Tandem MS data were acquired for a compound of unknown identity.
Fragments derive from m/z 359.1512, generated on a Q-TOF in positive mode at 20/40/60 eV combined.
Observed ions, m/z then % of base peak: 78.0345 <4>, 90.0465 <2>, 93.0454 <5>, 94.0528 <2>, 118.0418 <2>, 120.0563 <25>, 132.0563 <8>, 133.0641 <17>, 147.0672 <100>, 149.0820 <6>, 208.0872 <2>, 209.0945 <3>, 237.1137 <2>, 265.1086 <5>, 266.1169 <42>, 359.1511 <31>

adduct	[M+H]+
formula	C21H18N4O2
groups	amide; benzene ring; pyridine
smiles	O=C(NCc1nnc2ccccn12)C(Oc1ccccc1)c1ccccc1
name	2-phenoxy-2-phenyl-N-({[1,2,4]triazolo[4,3-a]pyridin-3-yl}methyl)acetamide
